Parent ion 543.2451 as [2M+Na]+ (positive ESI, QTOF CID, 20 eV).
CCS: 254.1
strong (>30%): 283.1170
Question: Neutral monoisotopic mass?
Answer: 260.1273
Question: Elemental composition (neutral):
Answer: C13H16N4O2
Question: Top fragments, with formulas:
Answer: 283.1170 C13H16N4NaO2+
